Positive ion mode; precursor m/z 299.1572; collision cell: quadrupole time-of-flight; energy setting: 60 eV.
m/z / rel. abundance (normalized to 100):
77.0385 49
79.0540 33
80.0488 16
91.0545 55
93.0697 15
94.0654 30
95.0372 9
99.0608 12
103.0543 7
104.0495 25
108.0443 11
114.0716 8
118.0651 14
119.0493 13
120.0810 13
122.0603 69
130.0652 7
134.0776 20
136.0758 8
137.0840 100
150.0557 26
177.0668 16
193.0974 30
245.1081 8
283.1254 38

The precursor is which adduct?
[M+H]+
Which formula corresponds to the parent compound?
C15H20F2N2O2
Top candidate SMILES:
CC(C)c1cc(C(=O)N2CCC(F)(F)C(C)C2)cc(O)n1
